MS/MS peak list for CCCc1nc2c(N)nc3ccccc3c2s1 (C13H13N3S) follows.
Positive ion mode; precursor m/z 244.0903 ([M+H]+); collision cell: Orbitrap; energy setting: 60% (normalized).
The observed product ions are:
[244.0907 14] C13H14N3S+ / [228.0592 3] C12H10N3S+ / [215.0515 100] C11H9N3S+ / [214.0436 45] C11H8N3S+ / [199.0327 4] C11H7N2S+ / [198.0247 4] C11H6N2S+ / [169.0634 6] / [158.0057 6] / [144.0680 13] / [114.0334 3]
